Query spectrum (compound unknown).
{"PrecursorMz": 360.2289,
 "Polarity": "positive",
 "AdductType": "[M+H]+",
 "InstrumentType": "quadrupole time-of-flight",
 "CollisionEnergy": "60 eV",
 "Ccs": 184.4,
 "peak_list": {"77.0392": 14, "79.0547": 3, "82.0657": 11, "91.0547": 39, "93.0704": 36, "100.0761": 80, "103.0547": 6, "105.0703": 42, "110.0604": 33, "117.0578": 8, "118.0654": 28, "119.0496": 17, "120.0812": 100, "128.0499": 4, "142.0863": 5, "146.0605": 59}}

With [M+H]+ as the ion type, we get M = 360.2289 - 1.0073 = 359.2216.
Taking C20H29N3O3 from the 28 candidates at 10 ppm (+2.0 ppm error, RDBE 8).
How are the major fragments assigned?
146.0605 C9H8NO+, loss of C11H22N2O2
120.0812 C8H10N+, loss of C12H20N2O3
105.0703 C8H9+, loss of C12H21N3O3
100.0761 C5H10NO+, loss of C15H20N2O2
91.0547 C7H7+, loss of C13H23N3O3; benzyl/tropylium
Matched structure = 1-acetyl-3-hydroxy-N-({2-[(pyrrolidin-1-yl)methyl]phenyl}methyl)piperidine-3-carboxamide, C20H29N3O3, CC(=O)N1CCCC(O)(C(=O)NCc2ccccc2CN2CCCC2)C1
